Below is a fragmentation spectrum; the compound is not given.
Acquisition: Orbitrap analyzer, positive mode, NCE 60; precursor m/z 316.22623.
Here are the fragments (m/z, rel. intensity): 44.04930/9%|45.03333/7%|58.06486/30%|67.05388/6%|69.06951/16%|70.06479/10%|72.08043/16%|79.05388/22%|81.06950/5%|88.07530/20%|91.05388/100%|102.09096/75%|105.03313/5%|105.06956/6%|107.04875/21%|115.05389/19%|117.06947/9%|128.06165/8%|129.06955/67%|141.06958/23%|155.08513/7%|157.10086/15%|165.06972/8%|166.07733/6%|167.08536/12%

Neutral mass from [M+H]+: 316.22623 - 1.0073 = 315.2190 Da.
Of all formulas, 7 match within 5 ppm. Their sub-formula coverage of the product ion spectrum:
C13H26FN7O +2.1 ppm, 67%
C20H29NO2 -2.8 ppm, 95%
C13H29N7S -5.0 ppm, 42%
Best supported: C20H29NO2, mass error -2.8 ppm, RDBE 7.
Formulas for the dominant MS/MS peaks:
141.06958 C11H9+, loss of C9H21NO2
129.06955 C10H9+, loss of C10H21NO2
102.09096 C5H12NO+, loss of C15H18O
91.05388 C7H7+, loss of C13H23NO2
58.06486 C3H8N+, loss of C17H22O2
Parts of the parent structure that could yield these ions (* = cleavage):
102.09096 *CN(CC)CCO
All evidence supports C20H29NO2 with the connectivity CCN(CC#CCC(O)(c1ccccc1)C1CCCC1)CCO.
